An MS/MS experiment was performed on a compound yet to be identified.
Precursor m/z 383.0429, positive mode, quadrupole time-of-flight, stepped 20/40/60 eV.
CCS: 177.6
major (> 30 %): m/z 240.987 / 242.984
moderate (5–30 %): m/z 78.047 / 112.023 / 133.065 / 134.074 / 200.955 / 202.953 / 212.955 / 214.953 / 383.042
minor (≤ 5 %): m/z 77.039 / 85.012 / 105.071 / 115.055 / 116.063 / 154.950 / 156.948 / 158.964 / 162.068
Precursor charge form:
[M+H]+
Which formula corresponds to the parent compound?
C16H19BrN2O2S
Notes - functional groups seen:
tertiary amine, benzene ring, thiazole, aryl bromide
Annotated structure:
Cc1ncsc1CN(C)Cc1cc2c(cc1Br)OCCCO2
